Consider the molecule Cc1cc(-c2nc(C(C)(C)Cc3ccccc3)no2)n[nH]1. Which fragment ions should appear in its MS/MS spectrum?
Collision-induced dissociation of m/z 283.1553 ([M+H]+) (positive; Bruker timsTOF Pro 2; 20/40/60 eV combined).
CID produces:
109.0401:999[C5H5N2O+] 283.1559:878[C16H19N4O+] 175.1238:235[C11H15N2+] 176.1079:166 158.0969:96 108.0560:53 143.0735:51 159.0948:46 118.0653:35 106.0652:27
